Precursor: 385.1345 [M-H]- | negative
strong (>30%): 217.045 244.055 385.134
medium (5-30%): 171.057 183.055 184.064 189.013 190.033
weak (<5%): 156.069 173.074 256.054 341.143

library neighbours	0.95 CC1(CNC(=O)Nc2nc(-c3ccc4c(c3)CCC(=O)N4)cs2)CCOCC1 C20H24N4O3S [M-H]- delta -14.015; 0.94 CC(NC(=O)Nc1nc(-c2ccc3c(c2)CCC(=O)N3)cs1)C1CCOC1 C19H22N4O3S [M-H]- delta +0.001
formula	C19H22N4O3S
precursor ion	C19H21N4O3S-
groups	lactam, urea, benzene ring, thiazole
smiles	CCC1(CNC(=O)Nc2nc(-c3ccc4c(c3)CCC(=O)N4)cs2)COC1
instrument	Bruker timsTOF Pro 2
collision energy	20/40/60 eV combined
ccs	205.5
